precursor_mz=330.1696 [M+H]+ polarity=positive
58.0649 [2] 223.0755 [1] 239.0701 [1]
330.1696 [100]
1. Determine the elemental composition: C19H23NO4
2. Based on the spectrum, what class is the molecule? Alkaloids and derivatives / Morphinans
3. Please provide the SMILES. COC1=CC2C3Cc4ccc(OC)c(O)c4C2(CCN3C)CC1=O
4. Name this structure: Sinomenine
5. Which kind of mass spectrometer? Orbitrap ID-X
6. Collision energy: NCE 20%
